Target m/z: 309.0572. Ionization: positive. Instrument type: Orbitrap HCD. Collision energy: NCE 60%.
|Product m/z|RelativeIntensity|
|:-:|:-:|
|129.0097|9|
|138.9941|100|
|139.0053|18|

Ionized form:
[M+H]+
Calculate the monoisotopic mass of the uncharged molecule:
308.0499
Which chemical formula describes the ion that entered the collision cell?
C13H14ClN4OS+
Fragment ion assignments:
138.9941 C7H4ClO+
What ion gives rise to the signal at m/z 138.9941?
C7H4ClO+
Which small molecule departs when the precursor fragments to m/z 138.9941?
C6H10N4S
Assigned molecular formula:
C13H13ClN4OS
Sum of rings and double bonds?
9
Detected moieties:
amide; thioether; benzene ring; aryl chloride
Report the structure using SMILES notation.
c1cc(Cl)ccc1C(=O)N1CCCn2c(SC)nnc21
Name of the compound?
8-(4-chlorobenzoyl)-5,6,7,8-tetrahydro[1,2,4]triazolo[4,3-a]pyrimidin-3-yl methyl sulfide
